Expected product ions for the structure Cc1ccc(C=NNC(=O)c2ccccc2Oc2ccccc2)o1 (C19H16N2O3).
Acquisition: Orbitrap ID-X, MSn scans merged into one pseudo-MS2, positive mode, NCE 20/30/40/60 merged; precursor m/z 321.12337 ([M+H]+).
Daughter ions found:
m/z 51.02298: 2% [C4H3+] / 53.03853: 4% [C4H5+] / 77.03856: 3% [C6H5+] / 89.03852: 2% [C7H5+] / 95.04912: 17% [C6H7O+] / 105.04470: 3% [C6H5N2+] / 108.04428: 7% [C6H6NO+] / 115.05419: 19% / 121.02838: 3% [C7H5O2+] / 125.07091: 2% [C6H9N2O+] / 141.06983: 17% [C11H9+] / 168.05705: 4% [C12H8O+] / 169.06486: 3% [C12H9O+] / 194.06014: 3% [C13H8NO+] / 196.07580: 2% [C13H10NO+] / 197.05977: 100% [C13H9O2+] / 221.07111: 3% [C14H9N2O+] / 303.11307: 5% [C19H15N2O2+] / 321.12346: 17% [C19H17N2O3+].
